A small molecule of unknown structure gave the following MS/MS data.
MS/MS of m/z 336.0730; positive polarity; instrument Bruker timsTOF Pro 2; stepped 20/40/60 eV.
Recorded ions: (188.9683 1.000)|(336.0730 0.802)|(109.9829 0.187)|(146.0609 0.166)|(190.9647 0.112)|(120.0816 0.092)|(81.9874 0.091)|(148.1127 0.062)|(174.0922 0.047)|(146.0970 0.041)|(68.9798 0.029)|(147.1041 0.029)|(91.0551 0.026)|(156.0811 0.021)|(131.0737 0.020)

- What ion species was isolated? [M+H]+
- Give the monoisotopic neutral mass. 335.0650
- Fragmentation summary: 188.9683 C6H5O3S2+; 174.0922 C11H12NO+; 148.1127 C10H14N+; 146.0970 C10H12N+; 146.0609 C9H8NO+; 120.0816 C8H10N+; 109.9829 C5H2OS+; 81.9874 C4H2S+
- Calculated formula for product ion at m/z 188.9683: C6H5O3S2+
- For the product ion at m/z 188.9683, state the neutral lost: C10H13N
- Which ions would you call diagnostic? 91.0551 = benzyl/tropylium
- What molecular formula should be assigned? C16H17NO3S2
- Tentative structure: Cc1ccc2c(c1)N(C(=O)c1csc(S(C)(=O)=O)c1)CCC2
